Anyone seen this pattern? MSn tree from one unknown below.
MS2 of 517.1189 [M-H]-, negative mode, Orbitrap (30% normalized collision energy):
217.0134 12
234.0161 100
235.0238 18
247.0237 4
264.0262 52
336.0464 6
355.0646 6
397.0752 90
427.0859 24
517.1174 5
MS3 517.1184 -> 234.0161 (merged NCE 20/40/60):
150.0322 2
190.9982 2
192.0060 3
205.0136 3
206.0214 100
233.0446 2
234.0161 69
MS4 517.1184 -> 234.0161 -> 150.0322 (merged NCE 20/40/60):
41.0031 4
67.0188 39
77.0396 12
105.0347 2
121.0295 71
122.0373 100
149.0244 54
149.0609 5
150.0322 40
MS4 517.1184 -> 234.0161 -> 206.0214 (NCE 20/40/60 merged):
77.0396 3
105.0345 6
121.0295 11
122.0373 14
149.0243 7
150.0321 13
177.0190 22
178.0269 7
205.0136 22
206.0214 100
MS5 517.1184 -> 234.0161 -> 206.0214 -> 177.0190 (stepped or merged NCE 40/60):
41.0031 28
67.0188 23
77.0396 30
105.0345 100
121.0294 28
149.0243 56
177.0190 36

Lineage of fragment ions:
C21H25O15- -(C10H19O9)-> C11H6O6- -(C3O3)-> C8H6O3-
C21H25O15- -(C10H19O9)-> C11H6O6- -(CO)-> C10H6O5- -(CHO)-> C9H5O4-
formula	C21H26O15
smiles	O=c1ccc2c(O)c(C3OC(CO)C(O)C(O)C3O)c(O)c(OC3OC(CO)C(O)C(O)C3O)c2o1
